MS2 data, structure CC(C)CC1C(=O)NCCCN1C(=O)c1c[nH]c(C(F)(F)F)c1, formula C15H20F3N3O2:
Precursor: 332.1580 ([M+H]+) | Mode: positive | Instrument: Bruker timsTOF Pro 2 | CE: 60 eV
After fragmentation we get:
162.0167	100
142.0105	69
114.0156	8
CCS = 175.4
